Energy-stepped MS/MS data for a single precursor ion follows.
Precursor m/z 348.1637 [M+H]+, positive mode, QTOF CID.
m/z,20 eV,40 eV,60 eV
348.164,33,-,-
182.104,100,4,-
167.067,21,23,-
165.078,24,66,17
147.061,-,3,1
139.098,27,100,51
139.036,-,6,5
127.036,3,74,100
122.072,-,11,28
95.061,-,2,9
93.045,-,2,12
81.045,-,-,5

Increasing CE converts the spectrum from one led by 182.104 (C7H12N5O+) to one led by 127.036 (C7H5F2+).
Question: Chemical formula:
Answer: C17H19F2N5O
Question: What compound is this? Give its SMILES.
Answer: CN(C)c1ccnc(NC(=O)NC2(c3c(F)cccc3F)CCC2)n1
